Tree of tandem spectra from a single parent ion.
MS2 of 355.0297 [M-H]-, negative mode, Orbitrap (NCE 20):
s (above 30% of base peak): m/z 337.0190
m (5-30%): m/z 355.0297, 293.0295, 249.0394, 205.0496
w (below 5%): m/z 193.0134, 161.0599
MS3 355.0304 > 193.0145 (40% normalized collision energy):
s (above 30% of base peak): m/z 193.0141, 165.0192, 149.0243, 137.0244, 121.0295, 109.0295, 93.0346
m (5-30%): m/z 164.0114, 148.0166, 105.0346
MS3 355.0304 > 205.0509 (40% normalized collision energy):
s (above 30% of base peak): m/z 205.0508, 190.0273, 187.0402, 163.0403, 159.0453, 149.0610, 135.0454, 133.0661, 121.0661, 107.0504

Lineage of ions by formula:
C14H11O11- -(C5H6O6)-> C9H5O5-
What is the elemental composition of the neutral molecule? C14H12O11. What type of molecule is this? Benzenoids / Benzene and substituted derivatives. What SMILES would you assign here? Oc1c(O)c(O)cc2c1C(C(CC(=O)O)C(=O)O)C(C(=O)O)OC2=O. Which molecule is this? (2R)-2-[(3S)-3-carboxy-5,6,7-trihydroxy-1-oxo-3,4-dihydro-1H-2-benzopyran-4-yl]butanedioic acid. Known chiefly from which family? Phyllanthaceae.
